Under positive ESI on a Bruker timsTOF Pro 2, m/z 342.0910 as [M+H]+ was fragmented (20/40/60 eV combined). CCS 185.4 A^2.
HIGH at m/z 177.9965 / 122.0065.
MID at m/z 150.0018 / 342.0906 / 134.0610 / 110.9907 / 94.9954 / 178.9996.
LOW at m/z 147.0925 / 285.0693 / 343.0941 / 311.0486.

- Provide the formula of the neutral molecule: C17H15N3O3S
- Detected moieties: amide, benzene ring, thiophene
- 2D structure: CNC(=O)c1ccc(NC(=O)c2ncoc2-c2cccs2)c(C)c1
- Identify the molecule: N-[2-methyl-4-(methylcarbamoyl)phenyl]-5-(thiophen-2-yl)-1,3-oxazole-4-carboxamide
